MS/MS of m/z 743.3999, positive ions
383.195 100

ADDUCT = [2M+Na]+
FORMULA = C20H28N2O4
INSTRUMENT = Bruker timsTOF Pro 2
COLLISION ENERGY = 40 eV
CCS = 278.0
